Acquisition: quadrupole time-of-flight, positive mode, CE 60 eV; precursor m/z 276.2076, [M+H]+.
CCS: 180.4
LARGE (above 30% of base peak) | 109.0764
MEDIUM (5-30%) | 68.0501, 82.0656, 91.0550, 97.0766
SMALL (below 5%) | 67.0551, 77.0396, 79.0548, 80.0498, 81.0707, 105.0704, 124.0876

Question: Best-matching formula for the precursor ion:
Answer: C16H26N3O+
Question: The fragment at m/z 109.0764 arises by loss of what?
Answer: C10H17NO
Question: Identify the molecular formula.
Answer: C16H25N3O
Question: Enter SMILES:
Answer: Cc1n[nH]c(C)c1CNC(=O)C1CC1C1CCCCC1
